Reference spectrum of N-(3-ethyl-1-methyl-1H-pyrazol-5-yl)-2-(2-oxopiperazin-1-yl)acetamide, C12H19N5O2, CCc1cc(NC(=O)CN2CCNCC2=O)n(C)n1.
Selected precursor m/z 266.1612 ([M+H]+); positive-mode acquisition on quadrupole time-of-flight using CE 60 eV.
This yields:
>30%	126.103 [C6H12N3+]; 111.079; 98.072 [C4H8N3+]; 96.056 [C4H6N3+]; 85.077 [C4H9N2+]
5-30%	138.102 [C7H12N3+]; 124.051 [C5H6N3O+]; 110.072 [C5H8N3+]; 109.076 [C6H9N2+]; 97.064; 95.061 [C5H7N2+]; 82.066 [C5H8N+]; 81.045 [C4H5N2+]
<5%	152.083 [C7H10N3O+]; 124.087 [C6H10N3+]; 99.092 [C5H11N2+]; 83.060 [C4H7N2+]; 83.048 [C5H7O+]
